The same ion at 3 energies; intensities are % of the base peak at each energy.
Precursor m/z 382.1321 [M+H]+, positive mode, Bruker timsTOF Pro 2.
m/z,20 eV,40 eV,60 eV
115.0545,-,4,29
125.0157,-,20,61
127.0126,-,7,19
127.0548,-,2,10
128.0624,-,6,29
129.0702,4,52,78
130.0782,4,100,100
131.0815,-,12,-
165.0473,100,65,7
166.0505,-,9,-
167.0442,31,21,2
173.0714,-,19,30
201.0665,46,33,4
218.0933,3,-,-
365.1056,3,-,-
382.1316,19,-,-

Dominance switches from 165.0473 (C10H10Cl+) to 130.0782 (C10H10+) across the collision energy range.
Which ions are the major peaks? 201.0665 C11H9N2O2+, 173.0714 C10H9N2O+, 165.0473 C10H10Cl+, 130.0782 C10H10+, 129.0702 C10H9+, 128.0624 C10H8+, 127.0548 C10H7+, 125.0157 C7H6Cl+
Which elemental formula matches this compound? C21H20ClN3O2
Give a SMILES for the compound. O=C(CCc1nc2ccccc2c(=O)[nH]1)NC(c1ccc(Cl)cc1)C1CC1
